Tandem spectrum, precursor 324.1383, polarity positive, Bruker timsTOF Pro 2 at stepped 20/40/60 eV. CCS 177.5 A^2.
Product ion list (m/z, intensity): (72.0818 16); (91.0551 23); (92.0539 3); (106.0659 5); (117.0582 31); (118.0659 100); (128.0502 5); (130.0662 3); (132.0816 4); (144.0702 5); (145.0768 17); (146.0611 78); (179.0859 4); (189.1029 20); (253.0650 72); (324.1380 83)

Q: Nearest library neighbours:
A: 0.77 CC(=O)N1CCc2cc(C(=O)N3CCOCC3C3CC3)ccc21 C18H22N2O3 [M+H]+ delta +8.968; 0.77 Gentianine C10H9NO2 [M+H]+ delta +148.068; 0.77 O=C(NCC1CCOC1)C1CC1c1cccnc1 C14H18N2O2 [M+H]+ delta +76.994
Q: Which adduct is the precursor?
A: [M+H]+
Q: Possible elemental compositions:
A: C9H20F3N3O6 (+1.9 ppm), C15H21N3O3S (+2.0 ppm), C12H19F2N3O5 (+5.4 ppm), C15H24ClF2NS (+7.5 ppm), C13H20F3N3OS (+9.6 ppm); 42 CHNOPSFCl formulas within 10 ppm
Q: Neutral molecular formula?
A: C15H21N3O3S
Q: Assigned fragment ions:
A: 253.0650 C11H13N2O3S+; 146.0611 C9H8NO+; 118.0659 C8H8N+
Q: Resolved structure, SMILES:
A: O=S(=O)(CCNC(=O)C1CC1c1cccnc1)N1CCCC1
